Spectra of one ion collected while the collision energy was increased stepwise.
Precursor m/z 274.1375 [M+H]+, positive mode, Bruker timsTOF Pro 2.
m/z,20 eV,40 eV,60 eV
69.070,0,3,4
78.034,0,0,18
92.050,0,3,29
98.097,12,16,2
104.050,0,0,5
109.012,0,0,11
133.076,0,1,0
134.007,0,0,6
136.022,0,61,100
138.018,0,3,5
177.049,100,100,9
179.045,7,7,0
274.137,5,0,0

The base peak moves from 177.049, C9H9N2S+, at the lowest energy to 136.022, C7H6NS+, at the highest.
Question: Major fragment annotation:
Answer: 177.049 C9H9N2S+, 136.022 C7H6NS+, 98.097 C6H12N+, 78.034 C5H4N+
Question: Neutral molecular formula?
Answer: C15H19N3S
Question: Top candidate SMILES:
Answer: c1ccc(-c2csc(CCNC3CCCC3)n2)nc1
Question: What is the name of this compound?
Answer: N-{2-[4-(pyridin-2-yl)-1,3-thiazol-2-yl]ethyl}cyclopentanamine
